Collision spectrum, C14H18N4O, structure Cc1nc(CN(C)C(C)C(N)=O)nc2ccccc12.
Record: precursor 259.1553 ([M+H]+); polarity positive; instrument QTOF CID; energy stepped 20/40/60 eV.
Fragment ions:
(89.0386, 10) / (116.0499, 45) / (128.0499, 5) / (145.0765, 6)
(157.0763, 16) / (158.0831, 8) / (171.0923, 12) / (172.0890, 10)
(173.1079, 8) / (187.1111, 8) / (214.1347, 100) / (259.1561, 17)
